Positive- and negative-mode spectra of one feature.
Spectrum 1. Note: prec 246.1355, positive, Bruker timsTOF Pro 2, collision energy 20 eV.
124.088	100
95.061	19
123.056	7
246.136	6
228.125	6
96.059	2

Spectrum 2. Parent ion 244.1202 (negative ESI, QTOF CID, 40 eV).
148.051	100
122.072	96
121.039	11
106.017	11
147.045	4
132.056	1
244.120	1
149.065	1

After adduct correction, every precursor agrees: 245.1282 from 246.1355 as [M+H]+; 245.1275 from 244.1202 as [M-H]-.
- Which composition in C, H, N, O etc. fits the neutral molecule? C12H15N5O
- Annotate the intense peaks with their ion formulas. from the [M-H]- precursor, 148.051 C7H6N3O-; 147.045 C7H5N3O-; 122.072 C6H8N3-; 121.039 C6H5N2O-
- Compound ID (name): N-(3-cyclopropyl-1H-pyrazol-5-yl)-2-(1-methyl-1H-pyrazol-3-yl)acetamide
- Canonical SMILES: Cn1ccc(CC(=O)Nc2cc(C3CC3)n[nH]2)n1
